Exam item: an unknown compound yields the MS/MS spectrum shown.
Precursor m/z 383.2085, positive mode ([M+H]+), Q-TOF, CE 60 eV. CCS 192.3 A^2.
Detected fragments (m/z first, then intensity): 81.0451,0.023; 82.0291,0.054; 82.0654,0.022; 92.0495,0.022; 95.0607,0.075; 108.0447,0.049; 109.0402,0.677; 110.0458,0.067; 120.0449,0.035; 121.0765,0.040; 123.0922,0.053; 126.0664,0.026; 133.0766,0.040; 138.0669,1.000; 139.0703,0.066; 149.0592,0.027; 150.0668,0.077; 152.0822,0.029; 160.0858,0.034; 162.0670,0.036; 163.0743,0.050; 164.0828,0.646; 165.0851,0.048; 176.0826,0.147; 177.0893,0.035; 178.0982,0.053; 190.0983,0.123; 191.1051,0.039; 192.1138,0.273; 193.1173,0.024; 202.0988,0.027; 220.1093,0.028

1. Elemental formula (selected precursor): C21H27N4O3+
2. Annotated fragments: 192.1138 C10H14N3O+; 176.0826 C9H10N3O+; 164.0828 C8H10N3O+; 138.0669 C6H8N3O+; 109.0402 C5H5N2O+
3. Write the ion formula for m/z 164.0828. C8H10N3O+
4. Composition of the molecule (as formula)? C21H26N4O3
5. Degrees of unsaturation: 11
6. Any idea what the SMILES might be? c1ccc2c(c1)N(C(=O)C1CCN(c3nccc(OC)n3)CC1)CC(CC)O2
